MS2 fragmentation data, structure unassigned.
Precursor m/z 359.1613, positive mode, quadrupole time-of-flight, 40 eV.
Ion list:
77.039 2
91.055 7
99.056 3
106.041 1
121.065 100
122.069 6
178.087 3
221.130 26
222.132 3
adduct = [M+H]+
formula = C19H22N2O5
smiles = c1(OC)cccc(CN(C)C(=O)NCCOc2ccc3c(c2)OCO3)c1
